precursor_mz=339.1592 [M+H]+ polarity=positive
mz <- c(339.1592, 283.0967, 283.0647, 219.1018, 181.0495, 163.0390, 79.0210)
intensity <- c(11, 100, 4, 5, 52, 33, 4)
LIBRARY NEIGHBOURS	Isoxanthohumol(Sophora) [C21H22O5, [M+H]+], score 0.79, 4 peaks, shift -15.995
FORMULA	C21H22O4
RDBE	11
CLASS	Linear 1,3-diarylpropanoids
GROUPS	ketone, phenol, methoxy, benzene ring, prenyl
SMILES	COc1ccc(C(=O)C=Cc2ccc(O)cc2)c(O)c1CC=C(C)C
NAME	4-Hydroxyderricin
REPORTED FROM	Angelica keiskei, Angelica archangelica
INSTRUMENT	Orbitrap ID-X
COLLISION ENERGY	20% (normalized)
